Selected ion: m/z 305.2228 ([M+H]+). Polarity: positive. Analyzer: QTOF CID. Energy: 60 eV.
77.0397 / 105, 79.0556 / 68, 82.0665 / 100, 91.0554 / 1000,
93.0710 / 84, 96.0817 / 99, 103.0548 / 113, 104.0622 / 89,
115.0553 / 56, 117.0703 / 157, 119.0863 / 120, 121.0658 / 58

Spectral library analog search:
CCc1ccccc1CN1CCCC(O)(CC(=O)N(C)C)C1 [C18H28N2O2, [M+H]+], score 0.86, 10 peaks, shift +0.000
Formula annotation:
C18H28N2O2
Which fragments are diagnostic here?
91.0554 = benzyl/tropylium; 77.0397 = phenyl
Notes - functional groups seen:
amide; primary amine; benzene ring; piperidine
Enter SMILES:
CC(Oc1cccc(C(C)C)c1)C(=O)N1CCC(N)CC1C
